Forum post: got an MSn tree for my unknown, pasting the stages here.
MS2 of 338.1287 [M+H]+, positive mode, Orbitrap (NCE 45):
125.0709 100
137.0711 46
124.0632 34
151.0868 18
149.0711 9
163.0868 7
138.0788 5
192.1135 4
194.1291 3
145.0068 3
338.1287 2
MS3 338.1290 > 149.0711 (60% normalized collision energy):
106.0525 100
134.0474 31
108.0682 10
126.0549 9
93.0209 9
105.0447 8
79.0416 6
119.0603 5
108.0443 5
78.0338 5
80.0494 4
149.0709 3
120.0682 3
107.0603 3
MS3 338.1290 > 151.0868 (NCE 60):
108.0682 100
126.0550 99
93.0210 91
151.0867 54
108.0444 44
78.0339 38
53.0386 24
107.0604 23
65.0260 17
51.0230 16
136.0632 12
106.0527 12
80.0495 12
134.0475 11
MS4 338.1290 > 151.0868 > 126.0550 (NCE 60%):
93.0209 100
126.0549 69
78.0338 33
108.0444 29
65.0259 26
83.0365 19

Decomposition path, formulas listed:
C14H20N5O3S+ -(C6H11N3O2S)-> C8H9N2O+
C14H20N5O3S+ -(C6H9N3O2S)-> C8H11N2O+
Formula: C14H19N5O3S
Smiles: COc1ccnc(N2CCN(S(=O)(=O)c3cn[nH]c3C)CC2)c1
